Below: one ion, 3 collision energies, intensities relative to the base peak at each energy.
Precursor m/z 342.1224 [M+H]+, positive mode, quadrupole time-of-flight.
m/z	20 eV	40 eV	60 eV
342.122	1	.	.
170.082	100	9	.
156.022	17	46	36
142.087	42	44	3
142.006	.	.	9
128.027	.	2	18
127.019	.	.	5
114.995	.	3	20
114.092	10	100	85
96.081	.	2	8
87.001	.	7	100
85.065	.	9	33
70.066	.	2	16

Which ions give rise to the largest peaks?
170.082 C8H12NO3+, 156.022 C7H7ClNO+, 142.087 C7H12NO2+, 128.027 C6H7ClN+, 114.092 C6H12NO+, 85.065 C5H9O+, 70.066 C4H8N+
Which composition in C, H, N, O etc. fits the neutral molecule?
C15H20ClN3O4
What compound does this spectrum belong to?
N-[(5-chloro-6-methoxypyridin-3-yl)methyl]-2-(3-hydroxy-2-oxoazepan-1-yl)acetamide
In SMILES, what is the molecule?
COc1ncc(CNC(=O)CN2CCCCC(O)C2=O)cc1Cl
